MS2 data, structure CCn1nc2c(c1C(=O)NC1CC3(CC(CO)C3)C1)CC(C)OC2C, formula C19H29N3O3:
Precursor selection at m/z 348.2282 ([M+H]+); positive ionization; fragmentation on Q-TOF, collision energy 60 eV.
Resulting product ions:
67.019 (2), 77.040 (21), 79.055 (17), 80.050 (8), 81.045 (4), 81.071 (3), 82.066 (3), 91.055 (16), 105.070 (3), 107.061 (9), 109.077 (16), 134.072 (3), 135.056 (100), 135.093 (7), 137.109 (11), 163.087 (3), 179.083 (49)
